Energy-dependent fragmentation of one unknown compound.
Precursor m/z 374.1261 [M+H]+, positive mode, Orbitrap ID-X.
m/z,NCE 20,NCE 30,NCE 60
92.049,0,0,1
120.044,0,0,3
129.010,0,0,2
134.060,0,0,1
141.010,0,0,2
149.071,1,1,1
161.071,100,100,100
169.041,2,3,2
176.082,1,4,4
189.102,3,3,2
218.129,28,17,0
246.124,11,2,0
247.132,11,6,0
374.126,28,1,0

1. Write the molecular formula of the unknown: C19H20ClN3O3
2. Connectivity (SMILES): Cn1nc(CNC(=O)C(C)(C)Oc2ccc(Cl)cc2)cc1-c1ccco1
